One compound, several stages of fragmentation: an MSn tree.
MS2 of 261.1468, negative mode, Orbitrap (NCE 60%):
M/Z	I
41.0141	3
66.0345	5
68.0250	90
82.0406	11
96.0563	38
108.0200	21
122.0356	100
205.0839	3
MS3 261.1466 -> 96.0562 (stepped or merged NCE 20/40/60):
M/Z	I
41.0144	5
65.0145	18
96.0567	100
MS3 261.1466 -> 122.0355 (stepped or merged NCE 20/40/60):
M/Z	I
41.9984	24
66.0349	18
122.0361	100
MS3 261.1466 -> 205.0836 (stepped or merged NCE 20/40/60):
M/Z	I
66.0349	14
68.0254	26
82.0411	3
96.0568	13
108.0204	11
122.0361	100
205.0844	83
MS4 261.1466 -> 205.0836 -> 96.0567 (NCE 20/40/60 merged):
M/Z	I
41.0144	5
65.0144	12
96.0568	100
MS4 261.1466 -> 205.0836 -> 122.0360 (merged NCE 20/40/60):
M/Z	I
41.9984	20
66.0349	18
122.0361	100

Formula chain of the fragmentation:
C12H17N6O- -(C8H11N3O)-> C4H6N3-
C12H17N6O- -(C7H13N3)-> C5H4N3O-
C12H17N6O- -(C4H8)-> C8H9N6O- -(C4H3N3O)-> C4H6N3-
C12H17N6O- -(C4H8)-> C8H9N6O- -(C3H5N3)-> C5H4N3O-
Adduct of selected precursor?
[M-H]-
Which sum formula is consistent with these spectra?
C12H18N6O
Canonical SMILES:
CC(C)(C)n1nc(C)cc1NC(=O)Cn1cncn1
